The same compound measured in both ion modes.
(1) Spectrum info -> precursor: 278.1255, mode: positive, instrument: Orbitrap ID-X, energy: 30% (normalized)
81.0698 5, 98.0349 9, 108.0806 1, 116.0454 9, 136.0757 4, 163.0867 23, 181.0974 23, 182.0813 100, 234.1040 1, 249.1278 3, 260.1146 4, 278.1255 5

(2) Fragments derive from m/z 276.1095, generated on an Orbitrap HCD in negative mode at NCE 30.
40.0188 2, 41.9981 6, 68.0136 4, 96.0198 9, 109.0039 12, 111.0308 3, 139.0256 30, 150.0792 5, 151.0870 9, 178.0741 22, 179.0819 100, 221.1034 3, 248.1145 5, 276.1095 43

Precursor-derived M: 277.1182 from 278.1255 as [M+H]+, 277.1168 from 276.1095 as [M-H]-.
formula	C12H15N5O3
fragments	from the [M-H]- precursor, 179.0819 C9H11N2O2-; 151.0870 C8H11N2O-; 139.0256 C4H3N4O2-; 109.0039 C4HN2O2-; 96.0198 C3H2N3O-
name	2-cyclopentyl-N-[(5-oxo-4,5-dihydro-1H-1,2,4-triazol-3-yl)methyl]-1,3-oxazole-4-carboxamide
smiles	O=C(NCc1nc(=O)[nH][nH]1)c1coc(C2CCCC2)n1
